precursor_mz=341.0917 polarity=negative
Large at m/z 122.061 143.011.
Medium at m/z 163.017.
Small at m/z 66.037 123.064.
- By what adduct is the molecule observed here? [M-H]-
- Neutral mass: 342.0991
- Formula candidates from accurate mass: C16H14F4N2O2 (-0.5 ppm), C10H16F6N2O4 (-7.2 ppm), C18H15FN2O4 (-7.6 ppm), C19H19O4P (-9.1 ppm); 88 CHNOPSFCl formulas within 10 ppm
- Best-fit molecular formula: C16H14F4N2O2
- Name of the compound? 2-fluoro-N-[(4,5,6,7-tetrahydro-1,2-benzoxazol-3-yl)methyl]-5-(trifluoromethyl)benzamide
- Suggested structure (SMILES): O=C(NCc1noc2c1CCCC2)c1cc(C(F)(F)F)ccc1F
- Instrument: Bruker timsTOF Pro 2
- CE: 40 eV
- CCS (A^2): 176.2
